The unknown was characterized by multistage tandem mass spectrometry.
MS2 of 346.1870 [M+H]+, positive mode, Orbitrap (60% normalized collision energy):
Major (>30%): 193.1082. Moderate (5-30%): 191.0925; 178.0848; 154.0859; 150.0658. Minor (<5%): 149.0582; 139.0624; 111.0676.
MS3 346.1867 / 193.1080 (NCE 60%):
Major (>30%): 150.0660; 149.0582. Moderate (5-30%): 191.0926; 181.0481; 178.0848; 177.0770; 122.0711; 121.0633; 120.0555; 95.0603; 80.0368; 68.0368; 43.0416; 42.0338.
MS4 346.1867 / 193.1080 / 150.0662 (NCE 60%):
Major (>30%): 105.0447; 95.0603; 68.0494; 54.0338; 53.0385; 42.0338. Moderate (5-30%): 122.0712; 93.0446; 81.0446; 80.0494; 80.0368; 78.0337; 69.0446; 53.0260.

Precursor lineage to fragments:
C17H24N5O3+, minus C8H11NO2 gives C9H13N4O+, minus C2H5N gives C7H8N3O+
1. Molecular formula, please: C17H23N5O3
2. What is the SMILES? COc1cc(NC(=O)Nc2c(C)nc(N(C)C)nc2C)cc(OC)c1
